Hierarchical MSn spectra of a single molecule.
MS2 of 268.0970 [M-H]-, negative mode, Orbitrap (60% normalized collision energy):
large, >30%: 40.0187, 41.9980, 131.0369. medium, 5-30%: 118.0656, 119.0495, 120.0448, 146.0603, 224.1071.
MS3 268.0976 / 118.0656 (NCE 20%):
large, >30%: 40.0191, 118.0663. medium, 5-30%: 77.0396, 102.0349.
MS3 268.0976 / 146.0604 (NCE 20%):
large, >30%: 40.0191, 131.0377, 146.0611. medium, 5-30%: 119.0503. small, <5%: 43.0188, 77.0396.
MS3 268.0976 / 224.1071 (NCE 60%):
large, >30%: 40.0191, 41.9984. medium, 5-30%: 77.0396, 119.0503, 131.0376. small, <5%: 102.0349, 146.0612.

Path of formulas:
C16H14NO3-, minus C8H6O3 gives C8H8N-
C16H14NO3-, minus C7H6O2 gives C9H8NO-
C16H14NO3-, minus CO2 gives C15H14NO-
Q: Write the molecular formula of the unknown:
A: C16H15NO3
Q: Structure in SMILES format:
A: CC(NC(=O)c1ccccc1C(=O)O)c1ccccc1
